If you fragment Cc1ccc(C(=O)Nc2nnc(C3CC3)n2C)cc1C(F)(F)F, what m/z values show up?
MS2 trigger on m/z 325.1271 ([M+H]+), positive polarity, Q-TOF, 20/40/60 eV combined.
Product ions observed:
abundant (> 30 %): 159.042; 187.038; 325.129 | less abundant (5–30 %): 109.045; 119.030 | low abundance (≤ 5 %): 139.036; 140.082; 307.117
CCS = 175.4
